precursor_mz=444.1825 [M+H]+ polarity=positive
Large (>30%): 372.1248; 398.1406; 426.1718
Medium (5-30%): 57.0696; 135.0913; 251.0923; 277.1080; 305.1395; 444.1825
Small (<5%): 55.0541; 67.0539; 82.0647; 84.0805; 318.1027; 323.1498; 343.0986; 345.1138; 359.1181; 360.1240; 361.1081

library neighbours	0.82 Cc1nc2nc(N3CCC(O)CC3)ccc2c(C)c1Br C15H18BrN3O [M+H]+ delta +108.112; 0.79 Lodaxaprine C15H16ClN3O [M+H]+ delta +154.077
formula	C25H22FN5O2
diagnostic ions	57.0696 = butyl cation
smiles	O=C1Cc2cc(-c3c(-c4ccc(F)cc4)nn4c(N5CCC(O)CC5)nccc34)ccc2N1
instrument	Orbitrap ID-X
collision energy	NCE 45
